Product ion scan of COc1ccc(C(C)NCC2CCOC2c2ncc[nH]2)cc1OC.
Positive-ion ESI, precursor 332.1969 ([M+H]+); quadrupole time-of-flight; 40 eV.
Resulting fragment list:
#mass/charge	Relative intensity	Ion
103.055	2	C8H7+
105.071	6	C8H9+
121.065	2	C8H9O+
133.066	6	C9H9O+
134.073	7	C7H8N3+
135.045	3	C8H7O2+
135.081	3	C9H11O+
139.088	10	C7H11N2O+
150.068	21	C7H8N3O+
165.092	100	C10H13O2+
